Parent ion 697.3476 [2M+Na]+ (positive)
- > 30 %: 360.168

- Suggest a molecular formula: C20H23N3O2
- Instrument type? Bruker timsTOF Pro 2
- Energy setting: 20/40/60 eV combined
- Collision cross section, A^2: 262.2
